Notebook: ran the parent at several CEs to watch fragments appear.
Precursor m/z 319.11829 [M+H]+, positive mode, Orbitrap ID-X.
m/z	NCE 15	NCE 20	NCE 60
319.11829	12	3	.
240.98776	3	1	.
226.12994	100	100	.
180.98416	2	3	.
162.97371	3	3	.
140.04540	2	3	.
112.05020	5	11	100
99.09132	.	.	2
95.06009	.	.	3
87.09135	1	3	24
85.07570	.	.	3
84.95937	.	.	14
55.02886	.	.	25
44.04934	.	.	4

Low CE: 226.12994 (C9H16N5O2+) most intense. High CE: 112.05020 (C4H6N3O+) most intense.
Formula: C10H18N6O4S
Smiles: CNS(=O)(=O)N1CCN(C(=O)Cn2ncn(C)c2=O)CC1
